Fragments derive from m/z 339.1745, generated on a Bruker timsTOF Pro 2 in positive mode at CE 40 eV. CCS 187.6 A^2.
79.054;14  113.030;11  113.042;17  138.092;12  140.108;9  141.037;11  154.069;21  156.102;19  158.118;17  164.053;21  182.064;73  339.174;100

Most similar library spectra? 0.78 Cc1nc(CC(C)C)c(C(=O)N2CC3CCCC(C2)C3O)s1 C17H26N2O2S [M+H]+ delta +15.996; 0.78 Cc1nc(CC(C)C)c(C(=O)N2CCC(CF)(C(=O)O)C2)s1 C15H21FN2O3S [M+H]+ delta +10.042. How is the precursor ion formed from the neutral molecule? [M+H]+. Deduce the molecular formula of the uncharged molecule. C17H26N2O3S. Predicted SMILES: Cc1nc(CC(C)C)c(C(=O)N2CCC(CCC(=O)O)CC2)s1.
